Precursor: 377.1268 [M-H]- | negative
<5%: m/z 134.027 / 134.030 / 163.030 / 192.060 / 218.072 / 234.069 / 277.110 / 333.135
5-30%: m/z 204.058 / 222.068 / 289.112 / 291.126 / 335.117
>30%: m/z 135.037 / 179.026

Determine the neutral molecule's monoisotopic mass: 378.1339. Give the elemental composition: C17H19FN4O5. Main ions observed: 335.117 C15H16FN4O4-; 291.126 C14H16FN4O2-; 222.068 C13H8N3O-; 204.058 C10H7FN3O-; 135.037 C7H4FN2-. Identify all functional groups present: carboxylic acid, amide, benzene ring, morpholine, imidazole, aryl fluoride. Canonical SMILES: CC(=O)N(CC(=O)O)CC1CN(C(=O)c2cc(F)cc3[nH]cnc23)CCO1. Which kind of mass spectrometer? Bruker timsTOF Pro 2. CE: 40 eV. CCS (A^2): 178.6.
